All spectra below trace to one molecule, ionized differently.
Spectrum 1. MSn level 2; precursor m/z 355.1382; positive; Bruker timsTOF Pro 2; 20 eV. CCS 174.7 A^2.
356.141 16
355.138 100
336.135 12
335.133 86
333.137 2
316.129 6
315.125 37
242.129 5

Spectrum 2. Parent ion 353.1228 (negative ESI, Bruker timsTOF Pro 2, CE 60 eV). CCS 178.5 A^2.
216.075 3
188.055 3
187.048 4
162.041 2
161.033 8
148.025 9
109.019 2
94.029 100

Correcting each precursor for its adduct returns 354.1309 from 355.1382 as [M+H]+; 354.1301 from 353.1228 as [M-H]-.
Q: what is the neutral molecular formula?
C16H17F3N4O2
Which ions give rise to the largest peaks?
from the [M+H]+ precursor, 335.133 C16H17F2N4O2+; 315.125 C16H16FN4O2+
Structure, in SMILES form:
Cn1cc(C(F)(F)F)nc1C1CCCN(C(=O)c2cccc(=O)[nH]2)C1
